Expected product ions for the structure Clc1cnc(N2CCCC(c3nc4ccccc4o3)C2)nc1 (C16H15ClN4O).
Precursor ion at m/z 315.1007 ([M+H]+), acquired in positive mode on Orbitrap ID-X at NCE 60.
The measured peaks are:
BIG PEAKS (over 30%): m/z 156.0322,160.0756,186.0913,196.0635
MID-SIZE PEAKS (5 to 30%): m/z 142.0166,158.0964,171.0679,172.0758
